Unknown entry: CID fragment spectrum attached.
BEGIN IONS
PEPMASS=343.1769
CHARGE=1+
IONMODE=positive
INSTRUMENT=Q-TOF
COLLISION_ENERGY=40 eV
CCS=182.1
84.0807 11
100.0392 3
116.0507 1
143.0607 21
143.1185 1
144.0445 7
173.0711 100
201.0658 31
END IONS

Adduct [M+H]+ -> M = 343.1769 - 1.0073 = 342.1696 Da
Q: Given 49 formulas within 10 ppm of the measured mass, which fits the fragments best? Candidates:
C10H24ClFN8O2 +0.4 ppm, 88%
C11H22N10OS -0.7 ppm, 100%
C9H24FN8O3P +0.9 ppm, 100%
C18H22N4O3 +1.3 ppm, 100%
Result: C18H22N4O3 (+1.3 ppm, RDBE 10). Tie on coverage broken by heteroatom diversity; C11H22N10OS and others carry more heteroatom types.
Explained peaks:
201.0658 C11H9N2O2+, loss of C7H14N2O
173.0711 C10H9N2O+, loss of C8H14N2O2
144.0445 C9H6NO+, loss of C9H17N3O2
143.0607 C9H7N2+, loss of C9H16N2O3
84.0807 C5H10N+, loss of C13H13N3O3; tetrahydropyridinium (piperidine type)
Possible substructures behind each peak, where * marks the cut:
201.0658 *C(=O)Cn1cnc2c(C)cccc2c1=O
173.0711 *Cn1cnc2c(C)cccc2c1=O
84.0807 *C1CCCCN1*
It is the C18H22N4O3 compound drawn as Cc1cccc2c(=O)n(CC(=O)N3CCCCC3CC(N)=O)cnc12.
